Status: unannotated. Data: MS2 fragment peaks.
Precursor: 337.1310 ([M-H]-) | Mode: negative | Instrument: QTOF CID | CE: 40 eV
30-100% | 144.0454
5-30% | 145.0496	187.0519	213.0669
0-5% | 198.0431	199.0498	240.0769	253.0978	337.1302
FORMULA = C18H18N4O3
GROUPS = amide, benzene ring, pyridine, piperidine
SMILES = Cc1noc(C2CCN(C(=O)c3cc4ccccc4c(=O)[nH]3)CC2)n1
